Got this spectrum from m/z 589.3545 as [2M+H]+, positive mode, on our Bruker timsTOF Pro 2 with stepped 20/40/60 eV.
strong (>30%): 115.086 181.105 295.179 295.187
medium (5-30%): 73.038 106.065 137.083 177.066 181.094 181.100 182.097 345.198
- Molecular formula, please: C19H22N2O
- Key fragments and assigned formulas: 295.179 C19H23N2O+; 181.100 C14H13+; 115.086 C5H11N2O+
- Calc. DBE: 10
- Proposed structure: O=C(NCC1CC1)NC(Cc1ccccc1)c1ccccc1
